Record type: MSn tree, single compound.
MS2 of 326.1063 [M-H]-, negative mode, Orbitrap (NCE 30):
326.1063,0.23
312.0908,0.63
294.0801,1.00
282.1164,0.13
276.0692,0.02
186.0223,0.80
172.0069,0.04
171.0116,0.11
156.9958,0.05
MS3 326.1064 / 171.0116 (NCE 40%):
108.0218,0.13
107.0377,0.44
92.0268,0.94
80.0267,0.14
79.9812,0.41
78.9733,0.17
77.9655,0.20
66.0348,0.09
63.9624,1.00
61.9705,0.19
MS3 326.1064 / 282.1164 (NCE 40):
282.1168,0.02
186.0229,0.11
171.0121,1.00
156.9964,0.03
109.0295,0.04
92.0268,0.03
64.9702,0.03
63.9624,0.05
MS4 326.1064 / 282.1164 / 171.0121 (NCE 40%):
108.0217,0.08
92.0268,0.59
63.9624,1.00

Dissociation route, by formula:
C15H20NO5S-, minus C8H13NO2 gives C7H7O3S-
C15H20NO5S-, minus CO2 gives C14H20NO3S-, minus C7H13N gives C7H7O3S-
Q: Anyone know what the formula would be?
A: C15H21NO5S
Q: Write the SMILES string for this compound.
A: O(C)c1cccc(S(=O)(=O)N2CCC(CCC(=O)O)CC2)c1
